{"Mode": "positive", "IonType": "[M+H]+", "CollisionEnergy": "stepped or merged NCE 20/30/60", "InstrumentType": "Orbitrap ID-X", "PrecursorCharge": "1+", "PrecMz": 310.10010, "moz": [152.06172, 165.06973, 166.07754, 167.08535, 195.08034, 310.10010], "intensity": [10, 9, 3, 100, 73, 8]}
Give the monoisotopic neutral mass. 309.0936. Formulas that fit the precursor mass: C15H17FNO3P (-0.6 ppm), C12H15F4N3S (+1.8 ppm), C17H15N3OS (-2.5 ppm), C11H20ClN3O3S (+4.6 ppm); 25 CHNOPSFCl formulas within 5 ppm. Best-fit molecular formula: C17H15N3OS. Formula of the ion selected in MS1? C17H16N3OS+. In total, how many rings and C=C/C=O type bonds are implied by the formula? 12. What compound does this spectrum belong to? (4-{[(4-methyl-4H-1,2,4-triazol-3-yl)sulfanyl]methyl}phenyl)(phenyl)methanone. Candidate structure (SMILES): Cn1cnnc1SCc1ccc(C(=O)c2ccccc2)cc1.
